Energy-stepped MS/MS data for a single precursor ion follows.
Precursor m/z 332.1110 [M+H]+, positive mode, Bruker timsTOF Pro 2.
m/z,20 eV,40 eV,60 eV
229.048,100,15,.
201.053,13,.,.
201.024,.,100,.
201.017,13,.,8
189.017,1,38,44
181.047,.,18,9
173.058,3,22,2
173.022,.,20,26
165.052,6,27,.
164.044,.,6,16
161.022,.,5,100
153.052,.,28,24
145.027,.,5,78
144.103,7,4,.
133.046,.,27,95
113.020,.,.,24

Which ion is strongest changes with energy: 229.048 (C11H8F3O2+) at the low end, 161.022 (C7H4F3O+) at the high end.
Q: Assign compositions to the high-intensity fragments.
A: 229.048 C11H8F3O2+, 201.053 C10H8F3O+, 201.017 C9H4F3O2+, 173.058 C9H8F3+, 165.052 C10H7F2+, 161.022 C7H4F3O+, 145.027 C7H4F3+
Q: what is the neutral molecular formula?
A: C15H16F3NO4
Q: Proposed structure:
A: C=CCOc1ccc(C(F)(F)F)cc1C(=O)N(CC)CC(=O)O
Q: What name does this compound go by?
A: 2-{N-ethyl-1-[2-(prop-2-en-1-yloxy)-5-(trifluoromethyl)phenyl]formamido}acetic acid
